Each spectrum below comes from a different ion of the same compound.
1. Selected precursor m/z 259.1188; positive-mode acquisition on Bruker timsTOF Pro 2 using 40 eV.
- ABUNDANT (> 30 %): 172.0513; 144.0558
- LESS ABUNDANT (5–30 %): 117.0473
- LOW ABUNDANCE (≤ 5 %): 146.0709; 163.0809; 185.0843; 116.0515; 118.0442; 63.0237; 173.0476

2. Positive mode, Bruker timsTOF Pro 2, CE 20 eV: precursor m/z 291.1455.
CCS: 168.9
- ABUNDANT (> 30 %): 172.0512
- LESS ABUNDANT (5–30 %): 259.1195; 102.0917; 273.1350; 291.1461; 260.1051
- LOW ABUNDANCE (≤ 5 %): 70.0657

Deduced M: 290.1377 from 259.1188 as [M+H-CH3OH]+, 290.1382 from 291.1455 as [M+H]+.
FORMULA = C14H18N4O3
FRAGMENTS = from the [M+H]+ precursor, 273.1350 C14H17N4O2+, 260.1051 C13H14N3O3+, 259.1195 C13H15N4O2+, 172.0512 C9H6N3O+, 102.0917 C5H12NO+
NAME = N-(2-hydroxy-3-methoxypropyl)-N-methyl-4-(1H-1,2,4-triazol-5-yl)benzamide
SMILES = COCC(O)CN(C)C(=O)c1ccc(-c2ncn[nH]2)cc1
